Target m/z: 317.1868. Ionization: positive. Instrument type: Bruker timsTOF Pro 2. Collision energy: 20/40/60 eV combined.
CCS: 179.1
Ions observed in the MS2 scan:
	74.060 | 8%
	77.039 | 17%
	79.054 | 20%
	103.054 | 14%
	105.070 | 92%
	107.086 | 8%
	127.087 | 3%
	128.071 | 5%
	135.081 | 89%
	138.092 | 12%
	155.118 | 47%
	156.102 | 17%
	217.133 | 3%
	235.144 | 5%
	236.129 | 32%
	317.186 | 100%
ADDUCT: [M+H]+
FORMULA: C18H24N2O3
NAME: N-{1-[2-(2-methoxy-5-methylphenyl)acetyl]azetidin-3-yl}cyclobutanecarboxamide
SMILES: COc1ccc(C)cc1CC(=O)N1CC(NC(=O)C2CCC2)C1
